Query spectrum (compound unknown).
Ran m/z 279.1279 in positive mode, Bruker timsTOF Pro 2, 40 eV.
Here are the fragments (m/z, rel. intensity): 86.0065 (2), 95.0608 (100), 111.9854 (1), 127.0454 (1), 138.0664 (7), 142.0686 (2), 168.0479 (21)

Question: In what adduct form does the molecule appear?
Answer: [M+H]+
Question: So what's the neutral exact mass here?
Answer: 278.1201
Question: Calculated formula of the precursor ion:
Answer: C13H19N4OS+
Question: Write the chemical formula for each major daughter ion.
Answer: 168.0479 C8H10NOS+; 138.0664 C6H8N3O+; 95.0608 C5H7N2+
Question: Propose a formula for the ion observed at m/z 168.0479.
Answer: C8H10NOS+
Question: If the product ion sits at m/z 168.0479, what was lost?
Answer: C5H9N3
Question: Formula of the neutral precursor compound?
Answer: C13H18N4OS
Question: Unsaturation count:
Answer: 7
Question: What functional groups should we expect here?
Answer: amide, pyrazole, thiazole
Question: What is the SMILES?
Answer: Cn1nccc1CNC(=O)c1csc(C(C)(C)C)n1
Question: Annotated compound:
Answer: 2-tert-butyl-N-[(1-methyl-1H-pyrazol-5-yl)methyl]-1,3-thiazole-4-carboxamide
